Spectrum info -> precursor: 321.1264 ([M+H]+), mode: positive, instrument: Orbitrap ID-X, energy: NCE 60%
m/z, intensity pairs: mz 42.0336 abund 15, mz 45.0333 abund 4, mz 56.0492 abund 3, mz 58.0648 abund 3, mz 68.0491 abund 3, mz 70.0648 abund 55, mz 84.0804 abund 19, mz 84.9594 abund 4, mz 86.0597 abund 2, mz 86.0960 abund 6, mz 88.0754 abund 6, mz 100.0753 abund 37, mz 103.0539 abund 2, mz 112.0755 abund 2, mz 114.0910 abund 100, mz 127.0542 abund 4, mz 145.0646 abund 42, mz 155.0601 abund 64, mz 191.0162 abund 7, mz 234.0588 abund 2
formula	C16H20N2O3S
smiles	O=S(=O)(NCCN1CCOCC1)c1ccc2ccccc2c1
